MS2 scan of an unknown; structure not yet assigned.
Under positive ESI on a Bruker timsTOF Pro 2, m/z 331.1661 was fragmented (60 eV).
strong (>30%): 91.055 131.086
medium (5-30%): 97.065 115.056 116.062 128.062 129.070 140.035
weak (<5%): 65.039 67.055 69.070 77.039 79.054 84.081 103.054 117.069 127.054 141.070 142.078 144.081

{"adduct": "[M+H]+", "fragments": "140.035 C6H6NO3+; 131.086 C10H11+; 129.070 C10H9+; 128.062 C10H8+; 91.055 C7H7+", "formula": "C18H22N2O4", "rdbe": "9", "smiles": "COCc1cc(C(=O)N2CCCC2(CO)Cc2ccccc2)no1", "name": "{2-benzyl-1-[5-(methoxymethyl)-1,2-oxazole-3-carbonyl]pyrrolidin-2-yl}methanol"}
